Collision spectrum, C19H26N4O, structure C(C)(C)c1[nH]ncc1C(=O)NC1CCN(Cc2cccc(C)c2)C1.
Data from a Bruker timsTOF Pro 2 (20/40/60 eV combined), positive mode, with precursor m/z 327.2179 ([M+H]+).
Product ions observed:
327.2185 100
191.1551 12
174.1288 5
137.0719 37
122.0483 2
119.0614 2
109.0409 3
105.0709 43
103.0550 3
79.0554 4
77.0397 4
CCS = 183.6
